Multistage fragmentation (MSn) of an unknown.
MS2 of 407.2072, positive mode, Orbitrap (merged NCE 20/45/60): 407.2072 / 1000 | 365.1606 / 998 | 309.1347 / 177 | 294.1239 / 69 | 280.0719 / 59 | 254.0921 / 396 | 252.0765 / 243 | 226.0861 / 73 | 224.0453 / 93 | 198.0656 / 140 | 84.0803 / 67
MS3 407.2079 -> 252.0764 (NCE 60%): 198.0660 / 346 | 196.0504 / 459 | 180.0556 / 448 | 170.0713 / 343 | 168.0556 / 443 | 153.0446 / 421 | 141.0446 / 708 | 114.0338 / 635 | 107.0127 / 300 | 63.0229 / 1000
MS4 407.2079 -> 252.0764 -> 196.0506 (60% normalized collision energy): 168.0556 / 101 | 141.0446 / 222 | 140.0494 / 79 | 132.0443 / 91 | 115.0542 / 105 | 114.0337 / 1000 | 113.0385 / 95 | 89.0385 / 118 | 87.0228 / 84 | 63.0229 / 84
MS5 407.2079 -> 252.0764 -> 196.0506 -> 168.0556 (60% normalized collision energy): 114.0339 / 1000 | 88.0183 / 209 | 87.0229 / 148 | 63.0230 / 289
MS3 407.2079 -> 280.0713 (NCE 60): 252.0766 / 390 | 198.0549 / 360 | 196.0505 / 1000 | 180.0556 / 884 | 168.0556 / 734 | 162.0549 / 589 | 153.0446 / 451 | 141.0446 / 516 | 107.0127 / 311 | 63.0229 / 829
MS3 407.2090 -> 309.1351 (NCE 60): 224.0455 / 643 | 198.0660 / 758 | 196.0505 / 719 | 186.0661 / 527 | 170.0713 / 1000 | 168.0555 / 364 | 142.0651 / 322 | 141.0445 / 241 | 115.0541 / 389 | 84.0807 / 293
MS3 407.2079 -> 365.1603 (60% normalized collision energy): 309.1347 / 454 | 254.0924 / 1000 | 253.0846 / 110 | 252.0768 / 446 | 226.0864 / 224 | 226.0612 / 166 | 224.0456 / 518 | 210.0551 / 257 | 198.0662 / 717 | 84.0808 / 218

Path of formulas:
C23H27N4O3+ -(C9H17NO)-> C14H10N3O2+ -(C3H4O)-> C11H6N3O+ -(CO)-> C10H6N3+
C23H27N4O3+ -(C8H17N)-> C15H10N3O3+
C23H27N4O3+ -(C6H10O)-> C17H17N4O2+
C23H27N4O3+ -(C3H6)-> C20H21N4O3+
1. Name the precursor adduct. [M+H]+
2. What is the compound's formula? C23H26N4O3
3. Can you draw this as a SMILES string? O=C(c1cc(-c2ccc3c(c2)OCCO3)nc2c1cnn2C(C)C)N1CCC(C)C1
